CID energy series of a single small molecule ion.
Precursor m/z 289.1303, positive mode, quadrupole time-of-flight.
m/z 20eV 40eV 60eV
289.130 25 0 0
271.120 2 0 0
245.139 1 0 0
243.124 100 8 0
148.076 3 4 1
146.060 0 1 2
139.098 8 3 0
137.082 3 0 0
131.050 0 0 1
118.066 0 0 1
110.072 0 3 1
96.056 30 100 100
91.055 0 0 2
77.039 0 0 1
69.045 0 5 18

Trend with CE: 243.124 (C13H15N4O+) dominant early, 96.056 (C4H6N3+) dominant late.
Question: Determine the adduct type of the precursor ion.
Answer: [M+H]+
Question: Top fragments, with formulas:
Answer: 243.124 C13H15N4O+, 96.056 C4H6N3+
Question: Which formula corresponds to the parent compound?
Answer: C14H16N4O3
Question: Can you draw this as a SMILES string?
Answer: Cn1ncc(CN2CCOc3ccccc3C2C(=O)O)n1
